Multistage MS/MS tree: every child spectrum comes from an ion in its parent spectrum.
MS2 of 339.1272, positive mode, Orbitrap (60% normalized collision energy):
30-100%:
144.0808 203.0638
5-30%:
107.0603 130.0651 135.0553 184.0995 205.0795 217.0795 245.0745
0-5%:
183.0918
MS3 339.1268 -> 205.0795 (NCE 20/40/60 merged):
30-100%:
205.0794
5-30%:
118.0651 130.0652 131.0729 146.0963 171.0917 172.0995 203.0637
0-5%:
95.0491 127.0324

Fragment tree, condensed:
C18H19N4OS+ -(C7H6N2O)-> C11H13N2S+
Q: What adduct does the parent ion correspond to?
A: [M+H]+
Q: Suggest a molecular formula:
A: C18H18N4OS
Q: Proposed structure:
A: c1cccc(-n2c(SCC(=O)Nc3ccccn3)nc(C)c2C)c1
Q: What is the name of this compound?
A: 2-[(4,5-dimethyl-1-phenyl-1H-imidazol-2-yl)sulfanyl]-N-(2-pyridinyl)acetamide
